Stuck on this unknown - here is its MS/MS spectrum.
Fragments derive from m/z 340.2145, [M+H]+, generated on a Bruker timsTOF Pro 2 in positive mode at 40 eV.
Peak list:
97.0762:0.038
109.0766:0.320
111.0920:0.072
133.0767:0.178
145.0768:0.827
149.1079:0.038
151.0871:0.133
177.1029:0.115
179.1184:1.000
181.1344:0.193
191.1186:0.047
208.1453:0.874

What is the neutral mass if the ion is [M+H]+? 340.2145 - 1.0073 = 339.2072 Da.
How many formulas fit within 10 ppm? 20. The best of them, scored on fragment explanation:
C16H26FN5O2 +0.5 ppm, 100%
C17H30N3O2P -1.0 ppm, 100%
C18H30ClN3O -1.5 ppm, 78%
C19H25N5O +3.9 ppm, 100%
C16H29N5OS -6.1 ppm, 100%
Tied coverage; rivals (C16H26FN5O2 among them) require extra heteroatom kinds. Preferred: C19H25N5O, +3.9 ppm, RDBE 10.
Peak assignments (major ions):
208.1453 C11H18N3O+, loss of C8H8N2
181.1344 C10H17N2O+, loss of C9H9N3
179.1184 C10H15N2O+, loss of C9H11N3
177.1029 C10H13N2O+, loss of C9H13N3
151.0871 C8H11N2O+, loss of C11H15N3
145.0768 C9H9N2+, loss of C10H17N3O
133.0767 C8H9N2+, loss of C11H17N3O
111.0920 C6H11N2+, loss of C13H15N3O
109.0766 C6H9N2+, loss of C13H17N3O
Bond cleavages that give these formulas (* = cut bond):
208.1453 *CNC1CCCOC1c1nccn1CC
181.1344 *C1CCCOC1c1nccn1CC
179.1184 *C1CCCOC1c1nccn1CC
177.1029 *C1CCCOC1c1nccn1CC
Formula C19H25N5O - structure CCn1ccnc1C1OCCCC1NCc1nc2ccccc2n1C.
